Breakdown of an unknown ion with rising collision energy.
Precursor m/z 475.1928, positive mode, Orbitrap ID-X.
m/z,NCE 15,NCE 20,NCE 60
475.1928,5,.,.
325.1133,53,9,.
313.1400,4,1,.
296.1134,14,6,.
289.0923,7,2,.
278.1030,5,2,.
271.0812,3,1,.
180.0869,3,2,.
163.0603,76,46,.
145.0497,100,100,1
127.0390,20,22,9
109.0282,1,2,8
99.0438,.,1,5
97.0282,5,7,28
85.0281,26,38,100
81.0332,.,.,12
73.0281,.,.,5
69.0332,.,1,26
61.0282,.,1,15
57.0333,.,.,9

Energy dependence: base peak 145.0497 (C6H9O4+) at low CE -> 85.0281 (C4H5O2+) at high CE.
- Precursor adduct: [M+NH4]+
- Assign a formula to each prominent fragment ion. 325.1133 C12H21O10+, 296.1134 C14H18NO6+, 163.0603 C6H11O5+, 145.0497 C6H9O4+, 127.0390 C6H7O3+, 97.0282 C5H5O2+, 85.0281 C4H5O2+, 81.0332 C5H5O+
- Which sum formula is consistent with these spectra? C20H27NO11
- Predicted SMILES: N#CC(OC1OC(COC2OC(CO)C(O)C(O)C2O)C(O)C(O)C1O)c1ccccc1
- Which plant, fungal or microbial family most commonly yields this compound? Rosaceae
